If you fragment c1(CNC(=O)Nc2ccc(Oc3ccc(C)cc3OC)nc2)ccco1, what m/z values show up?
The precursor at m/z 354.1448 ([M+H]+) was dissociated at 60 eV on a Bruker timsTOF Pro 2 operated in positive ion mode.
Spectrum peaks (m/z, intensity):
77.0400 110 C6H5+
78.0477 44 C6H6+
79.0555 67 C6H7+
81.0346 37 C5H5O+
81.0463 67 C4H5N2+
91.0555 375 C7H7+
92.0630 182 C7H8+
107.0502 196 C7H7O+
119.0250 65 C6H3N2O+
121.0656 174 C8H9O+
122.0734 623 C6H8N3+
123.0448 44 C7H7O2+
185.0717 57 C11H9N2O+
186.0807 37 C11H10N2O+
199.0876 112 C12H11N2O+
213.0671 40 C12H9N2O2+
214.0752 56 C12H10N2O2+
225.0663 999 C13H9N2O2+
241.0622 72 C13H9N2O3+
257.0925 39 C14H13N2O3+
Ion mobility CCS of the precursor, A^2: 191.8
